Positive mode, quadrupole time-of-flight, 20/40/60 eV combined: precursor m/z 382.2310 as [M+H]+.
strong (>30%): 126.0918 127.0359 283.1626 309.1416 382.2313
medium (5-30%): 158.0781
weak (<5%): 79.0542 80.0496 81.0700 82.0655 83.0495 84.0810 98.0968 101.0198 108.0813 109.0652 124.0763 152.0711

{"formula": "C20H29F2N3O2", "smiles": "CC(C)CNC(=O)N1CCCC(CC(=O)N(C)Cc2c(F)cccc2F)C1"}
